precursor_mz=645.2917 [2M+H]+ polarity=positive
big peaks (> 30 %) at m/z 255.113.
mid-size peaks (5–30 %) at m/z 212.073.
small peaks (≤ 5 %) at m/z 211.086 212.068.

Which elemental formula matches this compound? C18H18N4O2
Calculated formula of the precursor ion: C36H37N8O4+
Which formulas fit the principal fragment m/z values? 255.113 C15H15N2O2+; 211.086 C13H11N2O+
Calc. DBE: 12
Structure, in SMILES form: Cc1cccc(-c2ccc(C(=O)NCCn3ccnc3)c(=O)[nH]2)c1
MS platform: Bruker timsTOF Pro 2
Which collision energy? 60 eV
Collision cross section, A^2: 241.4
